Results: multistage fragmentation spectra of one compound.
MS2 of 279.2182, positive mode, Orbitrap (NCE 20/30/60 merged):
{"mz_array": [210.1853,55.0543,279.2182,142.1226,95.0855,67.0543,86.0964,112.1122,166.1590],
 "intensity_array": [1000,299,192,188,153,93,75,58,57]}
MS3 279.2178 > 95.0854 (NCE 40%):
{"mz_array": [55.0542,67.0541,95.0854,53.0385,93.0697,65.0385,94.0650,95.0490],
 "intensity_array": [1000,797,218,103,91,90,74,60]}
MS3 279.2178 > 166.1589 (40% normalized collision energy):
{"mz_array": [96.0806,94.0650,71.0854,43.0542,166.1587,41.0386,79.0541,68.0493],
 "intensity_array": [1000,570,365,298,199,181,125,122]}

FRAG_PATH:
C15H27N4O+ -(C8H16N4O)-> C7H11+
C15H27N4O+ -(C4H7N3O)-> C11H20N+
Q: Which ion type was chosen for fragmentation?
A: [M+H]+
Q: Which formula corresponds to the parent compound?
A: C15H26N4O
Q: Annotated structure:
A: C(C)(C)(C(C)NC1CCOC2(CCC2)C1)n1cncn1
